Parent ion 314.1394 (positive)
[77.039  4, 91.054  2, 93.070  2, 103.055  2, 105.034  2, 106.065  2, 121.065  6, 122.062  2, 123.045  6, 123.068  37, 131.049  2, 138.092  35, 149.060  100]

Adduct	[M+H]+
Neutral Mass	313.1314
Formula	C18H19NO4
Precursor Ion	C18H20NO4+
Smiles	C1COc2ccc(CC(=O)Nc3cc(C)ccc3OC)cc2O1
Instrument	Bruker timsTOF Pro 2
Collision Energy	40 eV
Ccs	174.2
